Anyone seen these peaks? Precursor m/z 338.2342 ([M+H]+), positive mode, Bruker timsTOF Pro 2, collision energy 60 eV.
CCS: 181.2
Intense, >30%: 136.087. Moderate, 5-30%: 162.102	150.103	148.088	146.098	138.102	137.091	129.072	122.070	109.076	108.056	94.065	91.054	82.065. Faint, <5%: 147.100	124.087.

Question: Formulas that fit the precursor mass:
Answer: C20H27N5 (+0.8 ppm), C16H35NO4S (-5.2 ppm), C17H31N5S (-9.2 ppm), C12H28FN7O3 (+9.4 ppm); 17 CHNOPSFCl formulas within 10 ppm
Question: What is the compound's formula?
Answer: C20H27N5
Question: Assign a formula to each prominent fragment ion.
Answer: 162.102 C9H12N3+, 150.103 C8H12N3+, 146.098 C10H12N+, 136.087 C7H10N3+, 91.054 C7H7+
Question: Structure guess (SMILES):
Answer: CN1CCN(c2ncc(CN3CCCC3c3ccccc3)cn2)CC1
Question: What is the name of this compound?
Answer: 2-(4-methylpiperazin-1-yl)-5-[(2-phenylpyrrolidin-1-yl)methyl]pyrimidine
